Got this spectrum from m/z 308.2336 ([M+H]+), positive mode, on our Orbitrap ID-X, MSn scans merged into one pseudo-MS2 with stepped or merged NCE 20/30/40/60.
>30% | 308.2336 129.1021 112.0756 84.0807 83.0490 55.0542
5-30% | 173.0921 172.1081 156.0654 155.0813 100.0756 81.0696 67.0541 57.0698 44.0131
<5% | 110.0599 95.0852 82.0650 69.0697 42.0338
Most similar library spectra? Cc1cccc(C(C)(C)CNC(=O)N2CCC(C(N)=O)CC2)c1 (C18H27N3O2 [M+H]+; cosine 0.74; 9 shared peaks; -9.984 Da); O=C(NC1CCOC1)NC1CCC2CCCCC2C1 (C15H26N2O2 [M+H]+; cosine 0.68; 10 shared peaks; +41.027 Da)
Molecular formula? C17H29N3O2
Telltale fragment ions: 57.0698 = butyl cation
double_bond_equivalents: 5
Q: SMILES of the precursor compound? C1CCC2CC(NC(=O)N3CC(C)C(C(N)=O)C3)CCC2C1
